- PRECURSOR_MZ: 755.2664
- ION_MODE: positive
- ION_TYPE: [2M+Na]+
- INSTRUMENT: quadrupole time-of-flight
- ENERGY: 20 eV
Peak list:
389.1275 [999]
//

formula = C21H19FN2O3
precursor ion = C42H38F2N4NaO6+
fragments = 389.1275 C21H19FN2NaO3+
